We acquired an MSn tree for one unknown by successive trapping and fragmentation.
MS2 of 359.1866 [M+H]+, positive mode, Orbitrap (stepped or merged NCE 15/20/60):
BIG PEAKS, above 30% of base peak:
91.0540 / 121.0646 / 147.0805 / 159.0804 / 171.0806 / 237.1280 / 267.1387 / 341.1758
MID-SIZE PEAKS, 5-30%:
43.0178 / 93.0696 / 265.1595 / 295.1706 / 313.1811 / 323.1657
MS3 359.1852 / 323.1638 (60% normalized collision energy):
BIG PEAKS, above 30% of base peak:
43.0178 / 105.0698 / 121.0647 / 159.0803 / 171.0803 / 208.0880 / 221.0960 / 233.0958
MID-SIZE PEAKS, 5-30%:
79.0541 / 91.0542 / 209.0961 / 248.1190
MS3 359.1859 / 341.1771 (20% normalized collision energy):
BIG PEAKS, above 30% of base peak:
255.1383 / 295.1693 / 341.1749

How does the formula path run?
C21H27O5+, minus H4O2 gives C21H23O3+
C21H27O5+, minus H2O gives C21H25O4+
{"formula": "C21H26O5", "class": "Hydroxysteroids", "name": "prednisone", "smiles": "C1(=O)CC2(C)C(CCC2(O)C(=O)CO)C2CCC3=CC(=O)C=CC3(C)C12"}
